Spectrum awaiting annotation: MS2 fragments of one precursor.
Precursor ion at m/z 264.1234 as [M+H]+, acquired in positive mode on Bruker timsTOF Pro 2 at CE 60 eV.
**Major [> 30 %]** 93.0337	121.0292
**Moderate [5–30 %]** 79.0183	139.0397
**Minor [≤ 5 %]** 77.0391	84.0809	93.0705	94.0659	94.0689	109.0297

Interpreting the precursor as [M+H]+ gives M = 264.1234 - 1.0073, i.e. 263.1161 Da.
14 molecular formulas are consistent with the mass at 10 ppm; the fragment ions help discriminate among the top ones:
C7H17N7O2S -1.2 ppm, 100%
C14H17NO4 +1.4 ppm, 99%
C11H18FNO5 -3.0 ppm, 66%
C7H14FN7O3 +7.3 ppm, 99%
C5H16F3N7S +8.1 ppm, 81%
Coverage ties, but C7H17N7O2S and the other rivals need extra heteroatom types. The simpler C14H17NO4 is right (+1.4 ppm; RDBE 7).
Fragment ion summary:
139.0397 C7H7O3+, loss of C7H11NO
121.0292 C7H5O2+, loss of C7H13NO2
93.0337 C6H5O+, loss of C8H13NO3
84.0809 C5H10N+, loss of C9H8O4
79.0183 C5H3O+, loss of C9H15NO3
Structural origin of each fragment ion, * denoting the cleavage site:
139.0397 *Cc1cc(C(=O)O)c(C)o1
121.0292 *Cc1cc(C(*)=O)c(C)o1
93.0337 *Cc1cc(*)c(C)o1
79.0183 *c1cc(*)c(C)o1
Confirmed: Cc1oc(CNC(=O)CC2C=CCC2)cc1C(=O)O (C14H17NO4).
